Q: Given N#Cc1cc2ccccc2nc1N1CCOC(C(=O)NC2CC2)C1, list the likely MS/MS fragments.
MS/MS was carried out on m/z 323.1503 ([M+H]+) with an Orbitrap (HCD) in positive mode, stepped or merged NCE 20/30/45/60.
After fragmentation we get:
169.0759 7
182.0712 37
194.0712 12
196.0869 34
210.1026 22
220.0870 6
238.0976 69
323.1500 100
